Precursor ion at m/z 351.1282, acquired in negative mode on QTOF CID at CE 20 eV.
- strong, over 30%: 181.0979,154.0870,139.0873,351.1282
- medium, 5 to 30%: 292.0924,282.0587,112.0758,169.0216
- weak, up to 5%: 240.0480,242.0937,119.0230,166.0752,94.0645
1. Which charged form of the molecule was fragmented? [M-H]-
2. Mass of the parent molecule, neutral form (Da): 352.1347
3. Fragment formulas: 292.0924 C14H12F2N3O2-, 242.0937 C13H12N3O2-, 112.0758 C6H10NO-
4. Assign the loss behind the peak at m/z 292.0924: C2H5NO
5. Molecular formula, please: C16H18F2N4O3
6. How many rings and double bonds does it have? 9
7. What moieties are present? amide, pyridine
8. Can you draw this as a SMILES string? CC(=O)NC(c1nc(-c2ccnc(OC(F)F)c2)no1)C1CCCC1
